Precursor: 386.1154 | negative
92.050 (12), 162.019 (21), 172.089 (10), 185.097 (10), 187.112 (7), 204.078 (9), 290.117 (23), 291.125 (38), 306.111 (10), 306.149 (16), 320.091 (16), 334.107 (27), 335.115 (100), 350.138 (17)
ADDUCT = [M+Cl]-
FORMULA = C21H21NO4
PRECURSOR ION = C21H21ClNO4-
FRAGMENTS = 350.138 C21H20NO4-, 335.115 C20H17NO4-, 334.107 C20H16NO4-, 291.125 C19H17NO2-, 162.019 C8H4NO3-
CLASS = Benzenoids > Benzene and substituted derivatives > Anilides
SMILES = CC1(C)C(=O)C(C)(C)c2cc(C(=O)Nc3ccc(C(=O)O)cc3)ccc21
INSTRUMENT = Orbitrap ID-X
COLLISION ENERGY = NCE 60%
